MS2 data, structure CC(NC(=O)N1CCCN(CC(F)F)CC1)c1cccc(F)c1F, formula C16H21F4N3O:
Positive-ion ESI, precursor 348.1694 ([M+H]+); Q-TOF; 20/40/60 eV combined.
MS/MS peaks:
(191.0999, 41)|(165.1210, 1000)|(163.0688, 99)|(141.0521, 36)|(137.0895, 62)|(122.0784, 110)|(108.0629, 60)|(94.0473, 34)
Ion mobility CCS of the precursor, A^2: 172.0
